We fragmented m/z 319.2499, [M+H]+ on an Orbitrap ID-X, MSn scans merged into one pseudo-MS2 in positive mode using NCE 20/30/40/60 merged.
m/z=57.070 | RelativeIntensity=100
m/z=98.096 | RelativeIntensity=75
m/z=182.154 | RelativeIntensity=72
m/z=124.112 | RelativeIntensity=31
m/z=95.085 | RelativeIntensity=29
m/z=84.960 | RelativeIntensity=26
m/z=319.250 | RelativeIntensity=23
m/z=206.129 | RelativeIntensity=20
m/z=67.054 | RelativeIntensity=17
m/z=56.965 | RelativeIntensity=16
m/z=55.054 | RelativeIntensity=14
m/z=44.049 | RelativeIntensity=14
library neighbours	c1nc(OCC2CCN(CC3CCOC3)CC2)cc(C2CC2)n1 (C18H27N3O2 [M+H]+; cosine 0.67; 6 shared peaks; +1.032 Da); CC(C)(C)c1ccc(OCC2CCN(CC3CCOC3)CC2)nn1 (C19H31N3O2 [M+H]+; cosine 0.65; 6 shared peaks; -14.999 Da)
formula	C18H30N4O
fragments	206.129 C11H16N3O+, 182.154 C11H20NO+, 124.112 C8H14N+, 98.096 C6H12N+, 67.054 C5H7+, 57.070 C4H9+, 55.054 C4H7+, 44.049 C2H6N+
smiles	CC(C)(C)C(=O)N1CCCC(Cn2cc(C3CCCC3)nn2)C1
